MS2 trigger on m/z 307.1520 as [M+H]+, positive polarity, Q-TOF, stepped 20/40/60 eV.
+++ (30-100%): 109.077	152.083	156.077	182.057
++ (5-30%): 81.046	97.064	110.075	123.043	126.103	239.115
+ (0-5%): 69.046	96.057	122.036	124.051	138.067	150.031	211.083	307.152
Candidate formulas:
C13H18N6O3 (+2.2 ppm), C11H20F2N6S (+2.9 ppm), C11H23N4O4P (-3.2 ppm), C18H20F2O2 (+5.2 ppm), C15H24F2O2S (-5.8 ppm); 30 CHNOPSFCl formulas within 10 ppm
From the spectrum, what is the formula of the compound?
C13H18N6O3
Which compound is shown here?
methyl 1-methyl-3-({[3-(1H-pyrazol-1-yl)propyl]carbamoyl}amino)-1H-pyrazole-5-carboxylate
Give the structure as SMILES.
COC(=O)c1cc(NC(=O)NCCCn2cccn2)nn1C
